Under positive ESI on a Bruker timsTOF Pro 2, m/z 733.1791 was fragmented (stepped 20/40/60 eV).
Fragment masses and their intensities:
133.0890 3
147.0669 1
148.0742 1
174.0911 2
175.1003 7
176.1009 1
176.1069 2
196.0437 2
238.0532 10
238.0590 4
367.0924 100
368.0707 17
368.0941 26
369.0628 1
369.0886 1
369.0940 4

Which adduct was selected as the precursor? [2M+H]+. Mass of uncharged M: 366.0850. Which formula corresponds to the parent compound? C17H16F2N2O3S. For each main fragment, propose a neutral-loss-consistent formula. 238.0532 C11H12NO3S+. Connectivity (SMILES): CC(=O)N1c2ccc(S(=O)(=O)Nc3cc(F)cc(F)c3)cc2CC1C.
